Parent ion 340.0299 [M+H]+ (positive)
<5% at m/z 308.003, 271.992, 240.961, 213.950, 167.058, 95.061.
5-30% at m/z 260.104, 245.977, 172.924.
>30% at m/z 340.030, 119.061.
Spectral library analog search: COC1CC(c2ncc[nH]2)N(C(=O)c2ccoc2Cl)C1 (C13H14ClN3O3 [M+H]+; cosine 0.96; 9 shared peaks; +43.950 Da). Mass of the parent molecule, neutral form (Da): 339.0219. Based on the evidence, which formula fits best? C13H14BrN3O3. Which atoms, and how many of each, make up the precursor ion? C13H15BrN3O3+. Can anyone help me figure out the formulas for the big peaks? 308.003 C12H11BrN3O2+, 260.104 C13H14N3O3+, 245.977 C8H9BrNO3+, 213.950 C7H5BrNO2+, 172.924 C5H2BrO2+, 119.061 C7H7N2+. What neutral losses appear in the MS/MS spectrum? CH4O (methanol) to 308.003, BrH (hydrogen bromide) to 260.104. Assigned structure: COC1CC(c2ncc[nH]2)N(C(=O)c2ccoc2Br)C1. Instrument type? Bruker timsTOF Pro 2. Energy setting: 20 eV. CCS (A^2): 162.9.
